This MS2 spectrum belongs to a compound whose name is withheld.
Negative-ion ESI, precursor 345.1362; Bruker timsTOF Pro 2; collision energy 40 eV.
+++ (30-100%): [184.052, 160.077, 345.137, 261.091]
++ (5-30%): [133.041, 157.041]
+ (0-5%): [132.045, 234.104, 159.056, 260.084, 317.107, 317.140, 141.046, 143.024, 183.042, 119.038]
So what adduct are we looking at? [M-H]-. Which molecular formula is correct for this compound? C20H18N4O2. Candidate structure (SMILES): O=C(Nc1cccc(-n2ccnc2)c1)c1ccc(C(=O)NC2CC2)cc1.
